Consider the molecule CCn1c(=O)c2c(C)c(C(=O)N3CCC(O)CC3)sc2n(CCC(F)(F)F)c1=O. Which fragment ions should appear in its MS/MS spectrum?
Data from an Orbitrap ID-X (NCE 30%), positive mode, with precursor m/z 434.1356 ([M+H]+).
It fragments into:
(434.136,5) C18H23F3N3O4S+
(333.052,100) C13H12F3N2O3S+
(262.014,4) C10H7F3NO2S+
(128.070,18) C6H10NO2+
(110.060,5) C6H8NO+
(84.080,24) C5H10N+
(56.049,2) C3H6N+
